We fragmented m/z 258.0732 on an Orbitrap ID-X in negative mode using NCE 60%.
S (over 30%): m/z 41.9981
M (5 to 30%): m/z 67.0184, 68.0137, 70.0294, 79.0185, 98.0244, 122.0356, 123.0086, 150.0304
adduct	[M-H]-
formula	C9H13N3O6
fragments	150.0304 C6H4N3O2-; 79.0185 C5H3O-; 68.0137 C3H2NO-; 67.0184 C4H3O-; 41.9981 CNO-
diagnostic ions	41.9981 = cyanate
class	Nucleoside and nucleotide analogues / 3-ribofuranosylpyrazoles
groups	amide, alcohol, pyrazole
smiles	C1(O)C(c2[nH]nc(C(N)=O)c2O)OC(CO)C1O
name	Pyrazofurin
main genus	Streptomyces
